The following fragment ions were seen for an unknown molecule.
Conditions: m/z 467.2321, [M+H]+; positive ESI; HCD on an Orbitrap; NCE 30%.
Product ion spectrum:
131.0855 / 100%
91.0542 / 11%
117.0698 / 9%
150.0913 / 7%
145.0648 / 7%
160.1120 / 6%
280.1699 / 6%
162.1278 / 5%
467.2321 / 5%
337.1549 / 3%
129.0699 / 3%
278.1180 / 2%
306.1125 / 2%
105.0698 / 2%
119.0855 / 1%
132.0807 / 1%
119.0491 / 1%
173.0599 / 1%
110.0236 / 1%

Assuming [M+H]+, subtracting the adduct gives 467.2321 - 1.0073 = 466.2248 Da for the neutral.
Mass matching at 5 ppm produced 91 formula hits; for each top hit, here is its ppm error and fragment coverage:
C25H31ClN6O +0.1 ppm, 96%
C22H34N4O5S -0.4 ppm, 95%
C24H31N6O2P +0.5 ppm, 97%
C23H27FN8O2 +1.6 ppm, 97%
C30H30N2O3 -1.8 ppm, 100%
Top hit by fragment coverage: C30H30N2O3 [-1.8 ppm, RDBE 17]
Main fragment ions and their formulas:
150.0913 C9H12NO+, loss of C21H19NO2
145.0648 C10H9O+, loss of C20H22N2O2
131.0855 C10H11+, loss of C20H20N2O3
117.0698 C9H9+, loss of C21H22N2O3
91.0542 C7H7+, loss of C23H24N2O3; benzyl/tropylium
For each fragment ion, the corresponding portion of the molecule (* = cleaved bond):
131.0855 *C1CC(c2ccccc2)C1
117.0698 *CC(C*)c1ccccc1
91.0542 *Cc1ccccc1
Final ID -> CN(C(=O)C1C2C3C=CC(C4C(=O)N(Cc5ccccc5)C(=O)C34)C12)C1CC(c2ccccc2)C1 | C30H30N2O3
